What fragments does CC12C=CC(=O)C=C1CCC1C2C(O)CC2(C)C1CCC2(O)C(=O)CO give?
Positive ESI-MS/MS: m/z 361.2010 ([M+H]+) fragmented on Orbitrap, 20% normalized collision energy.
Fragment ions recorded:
high: 147.0805 [C10H11O+]	173.0963 [C12H13O+]	171.0807 [C12H11O+]	343.1914 [C21H27O4+] | mid: 289.1597 [C21H21O+]	307.1706 [C21H23O2+]	223.1124 [C16H15O+]	265.1595 [C19H21O+]
